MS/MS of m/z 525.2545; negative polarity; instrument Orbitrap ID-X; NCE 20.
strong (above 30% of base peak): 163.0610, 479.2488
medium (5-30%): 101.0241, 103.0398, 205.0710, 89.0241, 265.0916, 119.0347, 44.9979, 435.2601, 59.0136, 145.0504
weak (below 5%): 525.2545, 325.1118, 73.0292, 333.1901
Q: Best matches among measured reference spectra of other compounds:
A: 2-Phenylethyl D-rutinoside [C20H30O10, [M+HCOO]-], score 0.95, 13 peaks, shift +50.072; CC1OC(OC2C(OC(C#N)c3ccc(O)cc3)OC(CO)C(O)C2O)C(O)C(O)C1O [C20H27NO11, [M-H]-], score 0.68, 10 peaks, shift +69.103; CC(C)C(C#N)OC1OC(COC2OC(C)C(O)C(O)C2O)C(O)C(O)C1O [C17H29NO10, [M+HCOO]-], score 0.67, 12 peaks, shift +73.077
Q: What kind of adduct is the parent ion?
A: [M+HCOO]-
Q: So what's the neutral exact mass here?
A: 480.2571
Q: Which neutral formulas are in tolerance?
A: C25H30F2N8 (+0.3 ppm), C22H40O11 (-1.6 ppm), C16H36ClF3N8O3 (+2.5 ppm), C20H40ClF3N2O5 (-3.1 ppm), C24H42F2O3S2 (+4.1 ppm); 80 CHNOPSFCl formulas within 5 ppm
Q: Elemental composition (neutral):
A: C22H40O11
Q: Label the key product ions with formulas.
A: 479.2488 C22H39O11-; 163.0610 C6H11O5-; 101.0241 C4H5O3-
Q: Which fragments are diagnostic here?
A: 59.0136 = acetate or sugar cross-ring ion
Q: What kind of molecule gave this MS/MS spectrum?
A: Lipids and lipid-like molecules > Fatty Acyls > Fatty acyl glycosides
Q: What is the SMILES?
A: CC(=CCCC(C)(C)O)CCOC1OC(COC2OC(C)C(O)C(O)C2O)C(O)C(O)C1O
